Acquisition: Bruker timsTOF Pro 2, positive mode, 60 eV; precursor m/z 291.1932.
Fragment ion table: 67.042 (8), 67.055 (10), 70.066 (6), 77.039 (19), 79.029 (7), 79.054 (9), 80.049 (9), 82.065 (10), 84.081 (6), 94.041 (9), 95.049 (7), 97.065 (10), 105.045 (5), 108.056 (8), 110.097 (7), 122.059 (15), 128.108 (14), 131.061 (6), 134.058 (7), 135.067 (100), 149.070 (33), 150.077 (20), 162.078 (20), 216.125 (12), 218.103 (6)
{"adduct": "[M+H]+", "neutral_mass": "290.1855", "formula": "C14H22N6O", "smiles": "Cc1nnc2ccc(NCC3(N(C)C)CCOCC3)nn12"}
